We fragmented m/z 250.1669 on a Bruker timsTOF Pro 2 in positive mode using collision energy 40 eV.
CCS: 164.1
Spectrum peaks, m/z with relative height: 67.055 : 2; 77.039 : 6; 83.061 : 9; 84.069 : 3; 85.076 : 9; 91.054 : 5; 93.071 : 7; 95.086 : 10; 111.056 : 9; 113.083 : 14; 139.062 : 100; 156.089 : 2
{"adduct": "[M+H]+", "neutral_mass": "249.1590", "precursor_ion": "C12H20N5O+", "formula": "C12H19N5O", "groups": "urea", "smiles": "Cc1c(NC(=O)NC2CC3(CCC3)C2)nnn1C", "name": "1-(1,5-dimethyl-1H-1,2,3-triazol-4-yl)-3-{spiro[3.3]heptan-2-yl}urea"}
